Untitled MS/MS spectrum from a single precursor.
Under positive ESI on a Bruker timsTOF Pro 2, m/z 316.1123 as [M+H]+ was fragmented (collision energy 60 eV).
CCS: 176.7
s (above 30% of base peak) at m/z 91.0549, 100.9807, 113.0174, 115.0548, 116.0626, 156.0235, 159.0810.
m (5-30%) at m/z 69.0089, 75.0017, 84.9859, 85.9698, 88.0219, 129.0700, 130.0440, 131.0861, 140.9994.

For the [M+H]+ case the neutral comes to 316.1123 - 1.0073 = 315.1050 Da.
Accurate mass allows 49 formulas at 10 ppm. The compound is C16H17N3O2S (+2.8 ppm, 10 rings plus double bonds).
Main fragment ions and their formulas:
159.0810 C11H11O+, loss of C5H7N3OS
156.0235 C5H6N3OS+, loss of C11H12O
131.0861 C10H11+, loss of C6H7N3O2S
130.0440 C4H8N3S+, loss of C12H10O2
129.0700 C10H9+, loss of C6H9N3O2S
116.0626 C9H8+, loss of C7H10N3O2S
115.0548 C9H7+, loss of C7H11N3O2S
113.0174 C4H5N2S+, loss of C12H13NO2
84.9859 C2HN2S+, loss of C14H17NO2
Correct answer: c1(NC(=O)Cc2coc3cc(C)cc(C)c23)nnc(CC)s1 with formula C16H17N3O2S
